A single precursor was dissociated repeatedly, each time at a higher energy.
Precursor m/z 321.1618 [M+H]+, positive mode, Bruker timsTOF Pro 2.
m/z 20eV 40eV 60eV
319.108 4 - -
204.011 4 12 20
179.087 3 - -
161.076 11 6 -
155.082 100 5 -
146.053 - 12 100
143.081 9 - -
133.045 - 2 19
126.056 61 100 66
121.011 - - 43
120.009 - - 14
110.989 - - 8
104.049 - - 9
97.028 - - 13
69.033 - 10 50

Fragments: 161.076 C11H10F+, 146.053 C10H7F+, 133.045 C9H6F+, 97.028 C5H5O2+, 69.033 C4H5O+
Formula: C17H21FN2O3
Smiles: c1cc(C2OCCC2CNC(=O)C2(C(=O)NC)CC2)ccc1F
